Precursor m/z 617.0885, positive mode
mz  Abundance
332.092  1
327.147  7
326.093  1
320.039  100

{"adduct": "[2M+Na]+", "formula": "C13H15NO3S2", "precursor_ion": "C26H30N2NaO6S4+", "instrument": "Bruker timsTOF Pro 2", "collision_energy": "20/40/60 eV combined", "ccs": "231.2"}
